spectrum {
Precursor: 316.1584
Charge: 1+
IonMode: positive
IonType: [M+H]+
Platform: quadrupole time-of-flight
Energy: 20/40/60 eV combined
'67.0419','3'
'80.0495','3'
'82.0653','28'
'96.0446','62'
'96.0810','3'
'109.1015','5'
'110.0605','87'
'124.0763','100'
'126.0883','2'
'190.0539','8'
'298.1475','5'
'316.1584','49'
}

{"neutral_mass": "315.1504", "precursor_ion": "C15H26NO4S+", "fragments": "298.1475 C15H24NO3S+, 190.0539 C7H12NO3S+, 124.0763 C7H10NO+, 110.0605 C6H8NO+, 109.1015 C8H13+, 96.0810 C6H10N+, 96.0446 C5H6NO+, 82.0653 C5H8N+", "neutral_losses": "H2O (water) to 298.1475", "formula": "C15H25NO4S", "rdbe": "4", "groups": "sulfone, alcohol", "smiles": "CCc1noc(C)c1CS(=O)(=O)CC1(O)CCC(C)CC1"}
